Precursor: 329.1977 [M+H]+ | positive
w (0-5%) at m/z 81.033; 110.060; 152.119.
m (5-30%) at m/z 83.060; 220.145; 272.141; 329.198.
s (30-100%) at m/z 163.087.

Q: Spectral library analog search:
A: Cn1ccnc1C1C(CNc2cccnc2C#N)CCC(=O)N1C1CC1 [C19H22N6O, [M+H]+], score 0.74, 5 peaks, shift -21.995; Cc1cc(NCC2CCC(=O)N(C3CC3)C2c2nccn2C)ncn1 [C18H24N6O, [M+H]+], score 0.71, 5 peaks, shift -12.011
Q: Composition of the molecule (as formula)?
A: C18H24N4O2
Q: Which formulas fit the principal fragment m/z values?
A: 220.145 C12H18N3O+; 163.087 C9H11N2O+; 83.060 C4H7N2+
Q: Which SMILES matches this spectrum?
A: Cn1ccnc1C1C(CNCc2ccco2)CCC(=O)N1C1CC1
Q: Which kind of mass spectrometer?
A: Bruker timsTOF Pro 2
Q: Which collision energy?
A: 20 eV
Q: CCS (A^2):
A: 173.2
